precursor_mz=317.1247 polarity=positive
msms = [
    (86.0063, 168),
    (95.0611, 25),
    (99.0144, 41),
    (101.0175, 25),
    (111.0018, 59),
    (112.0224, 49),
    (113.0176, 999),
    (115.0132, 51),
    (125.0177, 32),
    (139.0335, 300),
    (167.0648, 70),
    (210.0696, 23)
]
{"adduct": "[M+H]+", "neutral_mass": "316.1169", "candidate_formulas": "C13H18F2N4OS (+1.5 ppm), C12H20ClF3N2O2 (+2.8 ppm), C8H13F5N8 (-2.9 ppm), C9H18F2N4O6 (-6.4 ppm), C17H20ClF3 (-9.9 ppm); 50 CHNOPSFCl formulas within 10 ppm", "formula": "C13H18F2N4OS", "fragments": "86.0063 C3H4NS+", "smiles": "C(=O)(NC1CCN(c2nccs2)CC1)NC1CC(F)(F)C1", "instrument": "Bruker timsTOF Pro 2", "collision_energy": "60 eV", "ccs": "172.0"}
